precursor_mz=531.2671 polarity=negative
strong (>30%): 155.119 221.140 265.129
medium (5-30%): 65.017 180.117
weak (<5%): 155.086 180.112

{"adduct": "[2M-H]-", "formula": "C12H18N4O3", "fragments": "265.129 C12H17N4O3-; 155.119 C8H15N2O-", "name": "rac-3-[(2R,3S)-2-ethyl-1-methylpyrrolidine-3-amido]-1H-pyrazole-5-carboxylic acid", "smiles": "CCC1C(C(=O)Nc2cc(C(=O)O)[nH]n2)CCN1C", "instrument": "Bruker timsTOF Pro 2", "collision_energy": "40 eV", "ccs": "242.9"}
